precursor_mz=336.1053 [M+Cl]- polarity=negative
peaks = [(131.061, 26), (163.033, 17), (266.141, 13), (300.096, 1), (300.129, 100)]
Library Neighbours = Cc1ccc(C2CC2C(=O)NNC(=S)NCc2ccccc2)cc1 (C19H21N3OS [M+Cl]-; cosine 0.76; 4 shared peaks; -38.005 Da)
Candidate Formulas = C15H19N5S (-0.7 ppm), C10H22F2N3O3P (-2.6 ppm), C14H23NO4S (+3.7 ppm), C17H20ClN3 (+4.4 ppm), C12H25F2NOS2 (+4.4 ppm); 15 CHNOPSFCl formulas within 5 ppm
Formula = C15H19N5S
Fragments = 300.129 C15H18N5S-; 163.033 C8H7N2S-
Rdbe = 9
Smiles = Cc1ccc(NC(=S)NN(C)c2nc(C)cnc2C)cc1
Instrument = Orbitrap ID-X
Collision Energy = NCE 15/20/60 merged
